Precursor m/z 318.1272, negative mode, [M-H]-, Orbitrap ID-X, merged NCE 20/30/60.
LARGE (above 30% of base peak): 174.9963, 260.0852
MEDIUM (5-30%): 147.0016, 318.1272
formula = C16H21N3O2S
smiles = CC1(C)Cc2c(sc(NC(=O)N3CCCCC3)c2C#N)CO1
name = N-(3-cyano-5,5-dimethyl-4,7-dihydro-5H-thieno[2,3-c]pyran-2-yl)-1-piperidinecarboxamide
